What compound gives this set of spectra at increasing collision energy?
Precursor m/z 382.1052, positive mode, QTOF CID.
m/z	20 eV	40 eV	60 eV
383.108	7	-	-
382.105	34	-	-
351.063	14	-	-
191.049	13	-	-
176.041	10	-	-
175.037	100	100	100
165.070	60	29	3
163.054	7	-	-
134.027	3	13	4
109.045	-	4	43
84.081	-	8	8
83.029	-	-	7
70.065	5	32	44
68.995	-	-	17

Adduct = [M+H]+
Formula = C14H18F3N3O4S
Smiles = CNS(=O)(=O)C1CCN(C(=O)NCc2ccc(OC(F)(F)F)cc2)C1
Name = 3-(methylsulfamoyl)-N-{[4-(trifluoromethoxy)phenyl]methyl}pyrrolidine-1-carboxamide
